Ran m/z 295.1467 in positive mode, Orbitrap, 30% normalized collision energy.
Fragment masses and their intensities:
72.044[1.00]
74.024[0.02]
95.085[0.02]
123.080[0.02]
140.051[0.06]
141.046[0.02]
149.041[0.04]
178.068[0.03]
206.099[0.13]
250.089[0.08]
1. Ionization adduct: [M+H]+
2. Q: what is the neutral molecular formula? C12H20F2N2O4
3. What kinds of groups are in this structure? ester, alcohol, urea, piperidine
4. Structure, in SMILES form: CCOC(=O)C(F)(F)C1(O)CCN(C(=O)N(C)C)CC1
